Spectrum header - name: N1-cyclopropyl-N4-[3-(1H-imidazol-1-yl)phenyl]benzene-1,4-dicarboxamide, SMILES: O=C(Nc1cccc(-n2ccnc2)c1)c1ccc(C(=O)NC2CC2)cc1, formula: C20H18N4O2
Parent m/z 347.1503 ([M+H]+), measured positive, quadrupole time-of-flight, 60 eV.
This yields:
strong (>30%): 104.0262
medium (5-30%): 76.0315 [C6H4+] 116.0502 [C8H6N+] 132.0689 [C8H8N2+] 206.0839 [C14H10N2+] 207.0908 [C14H11N2+] 233.0953 234.1001
